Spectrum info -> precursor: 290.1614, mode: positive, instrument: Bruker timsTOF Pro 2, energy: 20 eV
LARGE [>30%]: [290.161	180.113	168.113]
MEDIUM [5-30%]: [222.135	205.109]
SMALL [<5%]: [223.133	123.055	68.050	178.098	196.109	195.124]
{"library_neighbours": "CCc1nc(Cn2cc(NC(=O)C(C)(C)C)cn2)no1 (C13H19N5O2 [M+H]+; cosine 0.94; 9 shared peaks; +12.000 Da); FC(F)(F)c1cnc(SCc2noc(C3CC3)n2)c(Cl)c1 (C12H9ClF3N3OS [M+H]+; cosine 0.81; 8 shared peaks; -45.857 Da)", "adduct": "[M+H]+", "neutral_mass": "289.1539", "formula": "C14H19N5O2", "fragments": "222.135 C10H16N5O+; 180.113 C9H14N3O+; 168.113 C8H14N3O+", "smiles": "CC(C)(C)C(=O)Nc1cnn(Cc2noc(C3CC3)n2)c1", "name": "N-{1-[(5-cyclopropyl-1,2,4-oxadiazol-3-yl)methyl]-1H-pyrazol-4-yl}-2,2-dimethylpropanamide"}
